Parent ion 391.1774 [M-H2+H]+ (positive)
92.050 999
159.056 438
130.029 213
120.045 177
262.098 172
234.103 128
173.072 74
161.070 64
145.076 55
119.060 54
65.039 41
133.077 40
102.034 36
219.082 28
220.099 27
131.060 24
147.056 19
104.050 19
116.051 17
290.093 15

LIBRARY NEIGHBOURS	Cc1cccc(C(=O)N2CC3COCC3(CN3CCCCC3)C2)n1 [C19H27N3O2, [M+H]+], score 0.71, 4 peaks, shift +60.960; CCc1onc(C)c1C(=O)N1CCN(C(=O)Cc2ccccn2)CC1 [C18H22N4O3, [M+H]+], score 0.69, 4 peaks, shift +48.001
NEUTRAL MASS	392.1848
CANDIDATE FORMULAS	C15H24N10OS (+0.6 ppm), C18H33Cl2F3O (-0.7 ppm), C22H24N4O3 (+2.4 ppm), C13H29N8O2PS (-3.6 ppm), C20H34Cl2O3 (-7.0 ppm); 91 CHNOPSFCl formulas within 10 ppm
FORMULA	C22H24N4O3
FRAGMENTS	262.098 C16H12N3O+; 234.103 C15H12N3+; 173.072 C10H9N2O+; 161.070 C9H9N2O+; 159.056 C9H7N2O+; 130.029 C8H4NO+; 120.045 C7H6NO+; 92.050 C6H6N+
GROUPS	amide; aniline nitrogen; benzene ring; pyridine; pyrimidine
SMILES	Cc1ccc2nc(CNc3ccccc3C(=O)NCC3CCCO3)cc(=O)n2c1
INSTRUMENT	Bruker timsTOF Pro 2
COLLISION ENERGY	60 eV
CCS	190.7
